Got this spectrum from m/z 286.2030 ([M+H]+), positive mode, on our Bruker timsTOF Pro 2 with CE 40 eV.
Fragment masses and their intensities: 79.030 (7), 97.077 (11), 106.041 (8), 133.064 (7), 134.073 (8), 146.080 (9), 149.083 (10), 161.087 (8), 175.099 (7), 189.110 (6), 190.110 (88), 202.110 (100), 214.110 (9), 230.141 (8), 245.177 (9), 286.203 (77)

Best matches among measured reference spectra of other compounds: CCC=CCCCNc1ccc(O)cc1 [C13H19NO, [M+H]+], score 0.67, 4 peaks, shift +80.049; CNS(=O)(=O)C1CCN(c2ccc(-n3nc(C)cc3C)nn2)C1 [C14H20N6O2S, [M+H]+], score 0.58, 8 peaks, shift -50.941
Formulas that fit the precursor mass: C16H23N5 (+1.3 ppm), C15H28ClN3 (-5.1 ppm), C15H27NO4 (+6.0 ppm), C10H25F2N5O2 (-6.7 ppm); 5 CHNOPSFCl formulas within 10 ppm
Which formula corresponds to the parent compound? C16H23N5
Translate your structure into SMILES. Cc1cc(C)n(-c2ccc(N3CCCC3C(C)C)nn2)n1
